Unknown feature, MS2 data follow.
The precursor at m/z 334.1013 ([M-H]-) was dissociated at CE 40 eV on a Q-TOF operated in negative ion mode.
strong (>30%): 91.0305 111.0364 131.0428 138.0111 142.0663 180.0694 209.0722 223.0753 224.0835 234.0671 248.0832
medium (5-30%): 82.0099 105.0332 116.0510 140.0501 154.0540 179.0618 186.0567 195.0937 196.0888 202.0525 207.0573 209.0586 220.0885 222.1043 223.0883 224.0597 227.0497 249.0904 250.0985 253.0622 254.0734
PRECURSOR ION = C16H14F2N3O3-
FORMULA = C16H15F2N3O3
RDBE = 10
GROUPS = carboxylic acid; amide; benzene ring; pyrazole
SMILES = Cn1ncc(C(=O)Nc2ccc(C3CC3C(=O)O)cc2)c1C(F)F
